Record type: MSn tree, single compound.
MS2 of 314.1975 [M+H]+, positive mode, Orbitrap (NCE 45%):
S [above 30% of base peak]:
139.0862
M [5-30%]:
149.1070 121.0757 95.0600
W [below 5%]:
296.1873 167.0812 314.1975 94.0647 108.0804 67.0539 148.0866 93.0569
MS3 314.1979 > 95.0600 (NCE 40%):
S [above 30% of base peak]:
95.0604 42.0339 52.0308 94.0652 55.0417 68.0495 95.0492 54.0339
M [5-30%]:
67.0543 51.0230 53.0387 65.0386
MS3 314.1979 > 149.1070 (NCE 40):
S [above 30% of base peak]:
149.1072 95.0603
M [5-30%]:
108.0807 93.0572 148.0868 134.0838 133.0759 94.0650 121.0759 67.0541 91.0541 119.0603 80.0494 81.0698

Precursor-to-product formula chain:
C17H24N5O+ -(C12H17N3O)-> C5H7N2+
C17H24N5O+ -(C8H11N3O)-> C9H13N2+
1. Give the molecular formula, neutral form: C17H23N5O
2. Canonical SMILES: CN(C)c1ccnc(C(=O)N2CCCCC2c2ccnn2C)c1
